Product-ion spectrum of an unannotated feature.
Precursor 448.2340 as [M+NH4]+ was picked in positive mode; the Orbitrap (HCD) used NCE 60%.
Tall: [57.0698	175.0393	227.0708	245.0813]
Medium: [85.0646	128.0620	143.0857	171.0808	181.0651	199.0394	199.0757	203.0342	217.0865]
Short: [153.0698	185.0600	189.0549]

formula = C24H30O7
np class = Shikimates and Phenylpropanoids; Coumarins
smiles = CC(C)CC(=O)OC1c2c(ccc3ccc(=O)oc23)OC(C)(C)C1OC(=O)CC(C)C
